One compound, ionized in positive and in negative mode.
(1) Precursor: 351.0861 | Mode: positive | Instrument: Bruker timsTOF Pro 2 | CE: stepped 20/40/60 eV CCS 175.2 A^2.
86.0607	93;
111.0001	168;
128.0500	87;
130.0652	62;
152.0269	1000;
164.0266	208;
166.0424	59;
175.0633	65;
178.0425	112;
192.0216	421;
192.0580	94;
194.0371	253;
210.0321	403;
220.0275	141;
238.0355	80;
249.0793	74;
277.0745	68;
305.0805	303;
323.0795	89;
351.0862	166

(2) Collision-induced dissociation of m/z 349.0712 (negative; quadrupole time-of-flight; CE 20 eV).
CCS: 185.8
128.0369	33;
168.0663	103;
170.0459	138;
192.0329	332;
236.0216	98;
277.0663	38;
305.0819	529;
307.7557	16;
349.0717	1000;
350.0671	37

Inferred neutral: 350.0788 from 351.0861 as [M+H]+, 350.0785 from 349.0712 as [M-H]-
formula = C15H15ClN4O4
fragments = from the [M+H]+ precursor, 305.0805 C14H14ClN4O2+; 220.0275 C10H7ClN3O+; 111.0001 C6H4Cl+; 86.0607 C4H8NO+
name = 4-[1-(2-chlorophenyl)-5-methyl-1H-1,2,3-triazole-4-carbonyl]morpholine-3-carboxylic acid
smiles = c1ccc(-n2nnc(C(=O)N3CCOCC3C(=O)O)c2C)c(Cl)c1
